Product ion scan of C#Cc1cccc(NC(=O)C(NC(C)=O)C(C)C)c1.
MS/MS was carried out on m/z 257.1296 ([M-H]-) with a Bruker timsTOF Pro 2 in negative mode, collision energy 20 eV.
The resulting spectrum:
- 116.0507 / 53 (C8H6N-)
- 140.0720 / 11 (C7H10NO2-)
- 215.1191 / 100 (C13H15N2O-)
- 257.1303 / 26 (C15H17N2O2-)
CCS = 165.7
